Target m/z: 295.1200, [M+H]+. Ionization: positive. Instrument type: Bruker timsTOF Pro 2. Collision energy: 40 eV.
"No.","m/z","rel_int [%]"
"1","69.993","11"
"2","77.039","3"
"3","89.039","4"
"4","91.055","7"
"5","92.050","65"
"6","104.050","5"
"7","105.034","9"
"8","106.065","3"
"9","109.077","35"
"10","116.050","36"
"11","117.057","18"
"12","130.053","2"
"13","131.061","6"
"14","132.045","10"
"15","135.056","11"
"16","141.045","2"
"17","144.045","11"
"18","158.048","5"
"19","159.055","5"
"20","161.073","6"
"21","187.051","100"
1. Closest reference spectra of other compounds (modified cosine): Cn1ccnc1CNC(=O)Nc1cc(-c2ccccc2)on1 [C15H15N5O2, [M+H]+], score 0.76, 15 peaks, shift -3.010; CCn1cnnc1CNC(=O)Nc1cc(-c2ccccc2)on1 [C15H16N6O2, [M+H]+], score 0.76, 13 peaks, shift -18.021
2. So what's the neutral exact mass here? 294.1117
3. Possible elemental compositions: C16H14N4O2 (+3.6 ppm), C12H19FO7 (+4.2 ppm), C16H22OS2 (+5.2 ppm), C13H18ClF3N2 (+5.7 ppm); 33 CHNOPSFCl formulas within 10 ppm
4. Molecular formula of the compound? C16H14N4O2
5. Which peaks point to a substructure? 77.039 = phenyl
6. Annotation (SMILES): O=C(NCc1ccccn1)Nc1cc(-c2ccccc2)on1
